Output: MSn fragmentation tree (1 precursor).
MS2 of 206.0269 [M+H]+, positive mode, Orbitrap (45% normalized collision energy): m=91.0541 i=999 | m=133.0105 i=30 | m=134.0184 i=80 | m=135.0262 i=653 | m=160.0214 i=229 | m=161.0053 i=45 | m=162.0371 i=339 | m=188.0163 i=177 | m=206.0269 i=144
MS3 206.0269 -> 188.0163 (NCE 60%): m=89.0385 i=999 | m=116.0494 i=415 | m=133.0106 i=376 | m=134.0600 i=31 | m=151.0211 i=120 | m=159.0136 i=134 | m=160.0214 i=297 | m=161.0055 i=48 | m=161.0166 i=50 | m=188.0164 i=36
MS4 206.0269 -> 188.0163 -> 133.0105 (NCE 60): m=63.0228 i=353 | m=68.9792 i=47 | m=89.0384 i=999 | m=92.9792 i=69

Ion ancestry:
C10H8NO2S+ -(H2O)-> C10H6NOS+ -(C2HNO)-> C8H5S+
Question: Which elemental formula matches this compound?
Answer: C10H7NO2S
Question: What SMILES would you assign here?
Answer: c1scnc1-c1cccc(C(=O)O)c1
Question: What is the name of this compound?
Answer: 3-(1,3-thiazol-4-yl)benzoic acid
